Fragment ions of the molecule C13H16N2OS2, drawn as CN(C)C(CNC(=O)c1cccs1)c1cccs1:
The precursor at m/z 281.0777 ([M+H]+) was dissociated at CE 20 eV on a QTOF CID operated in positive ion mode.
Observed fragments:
>30%: 110.9903 [C5H3OS+]	236.0201 [C11H10NOS2+]
5-30%: 152.0168 [C7H6NOS+]	238.0165
<5%: 112.9866	193.0143	281.0776 [C13H17N2OS2+]
CCS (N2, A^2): 161.0
